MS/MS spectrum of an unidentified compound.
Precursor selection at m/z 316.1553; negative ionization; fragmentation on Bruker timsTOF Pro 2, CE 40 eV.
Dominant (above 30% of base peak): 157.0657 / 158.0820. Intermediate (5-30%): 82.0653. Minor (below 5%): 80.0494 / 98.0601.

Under [M-H]-, neutral M equals 316.1553 + 1.0073 = 317.1626 Da.
formula_candidates=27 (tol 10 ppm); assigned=C18H23NO4; error=-0.4 ppm; rdbe=8
How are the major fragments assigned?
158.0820 C7H12NO3-, loss of C11H10O
157.0657 C11H9O-, loss of C7H13NO3
82.0653 C5H8N-, loss of C13H14O4
Substructures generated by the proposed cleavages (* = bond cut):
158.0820 *N1CCCC1(COC)C(=O)O
157.0657 *C(=O)Cc1ccc2c(c1)CCC2
Conclusion: 1-[2-(2,3-dihydro-1H-inden-5-yl)acetyl]-2-(methoxymethyl)pyrrolidine-2-carboxylic acid, C18H23NO4, COCC1(C(=O)O)CCCN1C(=O)Cc1ccc2c(c1)CCC2.
